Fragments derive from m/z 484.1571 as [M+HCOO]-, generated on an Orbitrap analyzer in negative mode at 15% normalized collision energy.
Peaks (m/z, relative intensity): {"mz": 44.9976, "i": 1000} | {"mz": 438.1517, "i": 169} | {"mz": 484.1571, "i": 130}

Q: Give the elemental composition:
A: C20H29N3O4S2
Q: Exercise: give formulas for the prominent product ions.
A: 438.1517 C20H28N3O4S2-
Q: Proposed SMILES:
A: O=C(NC1CCCC1)C1CCN(S(=O)(=O)c2cc(C(=O)N3CCCC3)cs2)CC1
Q: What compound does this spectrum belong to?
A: N-CYCLOPENTYL-1-{[4-(PYRROLIDINE-1-CARBONYL)THIOPHEN-2-YL]SULFONYL}PIPERIDINE-4-CARBOXAMIDE
